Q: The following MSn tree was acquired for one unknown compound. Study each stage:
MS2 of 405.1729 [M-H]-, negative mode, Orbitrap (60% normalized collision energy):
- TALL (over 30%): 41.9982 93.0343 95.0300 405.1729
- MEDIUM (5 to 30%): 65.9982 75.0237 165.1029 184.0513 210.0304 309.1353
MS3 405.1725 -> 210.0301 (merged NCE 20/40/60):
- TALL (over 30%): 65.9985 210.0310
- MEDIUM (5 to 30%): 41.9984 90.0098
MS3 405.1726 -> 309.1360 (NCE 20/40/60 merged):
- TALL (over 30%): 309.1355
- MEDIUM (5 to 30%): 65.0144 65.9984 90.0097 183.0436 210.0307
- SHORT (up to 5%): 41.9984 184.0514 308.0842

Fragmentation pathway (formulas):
C23H22FN4O2- -(C12H18FN)-> C11H4N3O2-
C23H22FN4O2- -(C6H5F)-> C17H17N4O2-
Q: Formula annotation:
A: C23H23FN4O2
Q: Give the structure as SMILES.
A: c1ccc(-n2ncc(C(=O)N3CCCCCC3)c2NC(=O)c2cccc(F)c2)cc1
